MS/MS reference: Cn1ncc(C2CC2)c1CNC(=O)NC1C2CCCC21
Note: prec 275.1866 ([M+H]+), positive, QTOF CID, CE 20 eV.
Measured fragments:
275.188 100 C15H23N4O+
178.098 32 C9H12N3O+
135.092 27 C8H11N2+
123.092 36 C7H11N2+
98.097 17 C6H12N+
